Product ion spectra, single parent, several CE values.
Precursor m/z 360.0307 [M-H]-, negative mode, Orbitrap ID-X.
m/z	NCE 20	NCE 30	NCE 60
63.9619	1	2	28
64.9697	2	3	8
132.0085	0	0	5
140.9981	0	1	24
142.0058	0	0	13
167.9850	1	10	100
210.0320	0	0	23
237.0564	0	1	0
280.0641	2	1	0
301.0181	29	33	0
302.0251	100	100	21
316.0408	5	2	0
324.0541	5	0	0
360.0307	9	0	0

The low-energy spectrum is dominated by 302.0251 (C12H13ClNO4S-), the high-energy spectrum by 167.9850 (C7H3ClNO2-).
1. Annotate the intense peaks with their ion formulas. 302.0251 C12H13ClNO4S-; 301.0181 C12H12ClNO4S-; 210.0320 C10H9ClNO2-; 167.9850 C7H3ClNO2-; 142.0058 C6H5ClNO-; 63.9619 O2S-
2. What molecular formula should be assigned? C14H16ClNO6S
3. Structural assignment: C1(CC(=O)Nc2ccc(OCC(=O)O)c(Cl)c2)CCS(=O)(=O)C1
